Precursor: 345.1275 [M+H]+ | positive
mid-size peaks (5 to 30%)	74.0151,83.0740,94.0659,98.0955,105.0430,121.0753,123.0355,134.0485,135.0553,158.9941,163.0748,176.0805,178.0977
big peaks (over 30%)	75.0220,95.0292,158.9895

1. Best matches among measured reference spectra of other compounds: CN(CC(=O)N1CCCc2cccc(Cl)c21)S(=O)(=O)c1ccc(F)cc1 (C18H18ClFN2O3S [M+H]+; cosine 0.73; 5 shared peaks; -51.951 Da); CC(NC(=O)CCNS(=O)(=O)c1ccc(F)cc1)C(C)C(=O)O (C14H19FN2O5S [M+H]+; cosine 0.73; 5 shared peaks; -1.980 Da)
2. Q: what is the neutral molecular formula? C15H21FN2O4S
3. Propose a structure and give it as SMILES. CC(NS(=O)(=O)c1ccccc1F)C(=O)NCCC1(CO)CC1
4. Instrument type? Bruker timsTOF Pro 2
5. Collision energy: 60 eV
6. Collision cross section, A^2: 175.8
